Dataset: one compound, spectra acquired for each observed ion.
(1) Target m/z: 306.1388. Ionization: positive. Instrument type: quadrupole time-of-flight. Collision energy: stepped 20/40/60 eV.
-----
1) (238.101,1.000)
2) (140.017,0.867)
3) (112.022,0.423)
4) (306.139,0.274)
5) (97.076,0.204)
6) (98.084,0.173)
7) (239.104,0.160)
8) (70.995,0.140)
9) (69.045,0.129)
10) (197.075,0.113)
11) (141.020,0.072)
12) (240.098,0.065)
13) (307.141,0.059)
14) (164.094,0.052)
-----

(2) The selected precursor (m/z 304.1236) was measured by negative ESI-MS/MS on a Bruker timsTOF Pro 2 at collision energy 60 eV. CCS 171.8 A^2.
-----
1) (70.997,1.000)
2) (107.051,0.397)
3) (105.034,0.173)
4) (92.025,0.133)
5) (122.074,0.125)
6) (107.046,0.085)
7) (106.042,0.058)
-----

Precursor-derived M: 305.1315 from 306.1388 as [M+H]+, 305.1309 from 304.1236 as [M-H]-.
Question: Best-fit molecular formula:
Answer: C14H19N5OS
Question: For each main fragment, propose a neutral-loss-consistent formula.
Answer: from the [M+H]+ precursor, 238.101 C11H16N3OS+; 140.017 C6H6NOS+; 112.022 C5H6NS+; 98.084 C5H10N2+; 97.076 C5H9N2+
Question: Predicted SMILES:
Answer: Cc1nc(C)c(C(=O)N2CCN(C)C(c3ncc[nH]3)C2)s1
